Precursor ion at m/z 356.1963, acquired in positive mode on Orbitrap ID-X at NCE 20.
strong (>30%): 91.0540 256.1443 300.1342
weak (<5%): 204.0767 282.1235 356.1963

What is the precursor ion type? [M+H]+. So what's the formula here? C20H25N3O3. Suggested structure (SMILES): CC(C)(C)n1nc(C2CCC(=O)C2)cc1NC(=O)OCc1ccccc1.
